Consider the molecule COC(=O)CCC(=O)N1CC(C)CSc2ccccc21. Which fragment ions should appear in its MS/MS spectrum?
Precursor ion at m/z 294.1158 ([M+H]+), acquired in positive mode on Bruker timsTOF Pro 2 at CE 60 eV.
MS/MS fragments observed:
80.050 25
87.045 14
94.066 11
97.011 4
106.029 4
109.011 24
115.039 5
117.058 12
124.022 89
130.066 12
136.022 100
138.038 7
144.082 5
148.022 5
149.030 6
150.002 6
150.037 8
152.017 11
162.038 13
174.038 4
